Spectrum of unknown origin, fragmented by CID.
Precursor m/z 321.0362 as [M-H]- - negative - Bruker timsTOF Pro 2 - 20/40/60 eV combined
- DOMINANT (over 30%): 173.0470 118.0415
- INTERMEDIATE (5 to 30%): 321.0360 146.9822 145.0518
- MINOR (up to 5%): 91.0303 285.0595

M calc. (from [M-H]-): 321.0362 + 1.0073 = 322.0435 Da
101 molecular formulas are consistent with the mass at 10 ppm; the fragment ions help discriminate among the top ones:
C14H9ClF2N4O +0.6 ppm, 100%
C9H7ClN10O2 -2.2 ppm, 100%
C11H10ClF3N4O2 -3.0 ppm, 100%
C9H7ClN10O2 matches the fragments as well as C14H9ClF2N4O; still, the formula is C14H9ClF2N4O (+0.6 ppm, RDBE 11).
Fragment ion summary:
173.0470 C8H5N4O-, loss of C6H3ClF2
146.9822 C6H2ClF2-, loss of C8H6N4O
145.0518 C7H5N4-, loss of C7H3ClF2O
118.0415 C6H4N3-, loss of C8H4ClF2NO
Matched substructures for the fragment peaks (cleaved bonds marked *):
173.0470 *C(=O)NCc1nnc2ccccn12
146.9822 *c1cc(F)c(F)cc1Cl
145.0518 *NCc1nnc2ccccn12
118.0415 *c1nnc2ccccn12
Output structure O=C(NCc1nnc2ccccn12)c1cc(F)c(F)cc1Cl, formula C14H9ClF2N4O.
